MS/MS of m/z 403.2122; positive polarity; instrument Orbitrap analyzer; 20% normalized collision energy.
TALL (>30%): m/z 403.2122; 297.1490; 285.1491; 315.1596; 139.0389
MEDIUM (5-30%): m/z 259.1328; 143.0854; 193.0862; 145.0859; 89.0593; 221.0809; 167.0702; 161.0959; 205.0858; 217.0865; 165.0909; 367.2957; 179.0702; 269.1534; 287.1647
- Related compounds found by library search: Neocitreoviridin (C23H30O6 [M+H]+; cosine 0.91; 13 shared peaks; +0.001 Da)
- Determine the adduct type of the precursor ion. [M+H]+
- Monoisotopic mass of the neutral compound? 402.2042
- Candidate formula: C23H30O6
- Note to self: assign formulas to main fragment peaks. 315.1596 C19H23O4+; 297.1490 C19H21O3+; 285.1491 C18H21O3+
- Identify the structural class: Pyranones and derivatives
- Pathway, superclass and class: Polyketides; Linear polyketides
- Contained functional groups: alcohol, methoxy
- Please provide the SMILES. COc1cc(C=CC=CC=CC(C)=CC2(C)OC(C)C(C)(O)C2O)oc(=O)c1C
